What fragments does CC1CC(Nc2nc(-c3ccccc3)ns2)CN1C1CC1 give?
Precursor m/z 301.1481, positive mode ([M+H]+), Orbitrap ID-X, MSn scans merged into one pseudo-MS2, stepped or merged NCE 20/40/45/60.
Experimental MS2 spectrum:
• [79.0415,9]
• [82.0648,4]
• [124.1117,26]
• [131.0602,5]
• [144.0454,7]
• [156.0680,5]
• [181.0759,36]
• [182.0838,51]
• [208.0869,11]
• [209.0947,100]
